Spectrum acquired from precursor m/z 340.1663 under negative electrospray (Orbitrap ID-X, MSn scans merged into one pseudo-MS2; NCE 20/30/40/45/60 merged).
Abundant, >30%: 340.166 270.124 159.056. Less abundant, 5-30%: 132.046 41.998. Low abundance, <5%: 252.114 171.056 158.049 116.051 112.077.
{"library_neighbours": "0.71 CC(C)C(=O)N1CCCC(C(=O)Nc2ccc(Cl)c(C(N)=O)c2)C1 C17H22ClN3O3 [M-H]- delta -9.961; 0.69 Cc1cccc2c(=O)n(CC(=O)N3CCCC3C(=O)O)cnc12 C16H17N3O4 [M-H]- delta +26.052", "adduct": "[M-H]-", "candidate_formulas": "C19H23N3O3 (-1.1 ppm), C11H25ClFN7O2 (-1.9 ppm), C14H23F4N3O2 (+2.7 ppm), C12H23N9OS (-3.1 ppm); 20 CHNOPSFCl formulas within 5 ppm", "formula": "C19H23N3O3", "diagnostic_ions": "41.998 = cyanate", "smiles": "CCCC(=O)N1CCCC(C(=O)Nc2cccc3c(=O)[nH]ccc23)C1"}
